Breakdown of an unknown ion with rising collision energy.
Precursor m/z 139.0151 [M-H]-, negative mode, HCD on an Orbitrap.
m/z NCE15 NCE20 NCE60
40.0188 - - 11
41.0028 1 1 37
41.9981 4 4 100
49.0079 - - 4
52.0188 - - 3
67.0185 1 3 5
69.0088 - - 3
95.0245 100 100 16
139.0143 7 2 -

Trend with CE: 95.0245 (C4H3N2O-) dominant early, 41.9981 (CNO-) dominant late.
Question: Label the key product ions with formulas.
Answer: 95.0245 C4H3N2O-, 41.9981 CNO-
Question: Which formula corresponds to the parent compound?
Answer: C5H4N2O3
Question: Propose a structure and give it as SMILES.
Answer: O=C(O)c1ccc(=O)[nH]n1
